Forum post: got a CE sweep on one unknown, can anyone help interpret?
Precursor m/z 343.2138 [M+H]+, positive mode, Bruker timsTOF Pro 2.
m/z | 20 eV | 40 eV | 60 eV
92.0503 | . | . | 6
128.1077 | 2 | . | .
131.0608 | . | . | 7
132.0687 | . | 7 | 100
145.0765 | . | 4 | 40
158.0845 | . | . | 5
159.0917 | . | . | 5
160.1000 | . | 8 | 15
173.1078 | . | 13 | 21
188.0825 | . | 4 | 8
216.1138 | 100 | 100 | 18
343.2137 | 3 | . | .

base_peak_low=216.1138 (C12H14N3O+); base_peak_high=132.0687 (C8H8N2+)
1. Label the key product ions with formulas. 216.1138 C12H14N3O+; 173.1078 C11H13N2+; 160.1000 C10H12N2+; 145.0765 C9H9N2+; 132.0687 C8H8N2+
2. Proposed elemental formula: C19H26N4O2
3. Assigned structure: CCn1c(CCNC(=O)N2CCC3(CCO3)CC2)nc2ccccc21
